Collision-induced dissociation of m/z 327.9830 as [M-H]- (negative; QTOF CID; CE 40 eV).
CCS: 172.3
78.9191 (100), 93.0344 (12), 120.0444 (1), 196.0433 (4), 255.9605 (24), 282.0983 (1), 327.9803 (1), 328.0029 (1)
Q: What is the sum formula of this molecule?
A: C12H12BrNO5
Q: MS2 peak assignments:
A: 255.9605 C9H7BrNO3-, 78.9191 Br-
Q: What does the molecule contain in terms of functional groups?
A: carboxylic acid, amide, benzene ring, aryl bromide
Q: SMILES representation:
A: O=C(O)CCNC(=O)c1cc(Br)c2c(c1)OCCO2
Q: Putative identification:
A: 3-[(8-bromo-2,3-dihydro-1,4-benzodioxin-6-yl)formamido]propanoic acid
